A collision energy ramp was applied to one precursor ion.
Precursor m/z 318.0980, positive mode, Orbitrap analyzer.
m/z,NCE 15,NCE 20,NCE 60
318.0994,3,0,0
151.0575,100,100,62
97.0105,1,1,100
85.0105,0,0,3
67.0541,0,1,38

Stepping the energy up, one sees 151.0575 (C9H11S+) lose its lead to 97.0105 (C5H5S+).
- In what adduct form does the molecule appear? [M+H]+
- Write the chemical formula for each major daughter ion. 151.0575 C9H11S+; 97.0105 C5H5S+; 67.0541 C5H7+
- So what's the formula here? C17H19NOS2
- Translate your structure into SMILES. CSc1ccccc1NC(=O)C1(c2cccs2)CCCC1
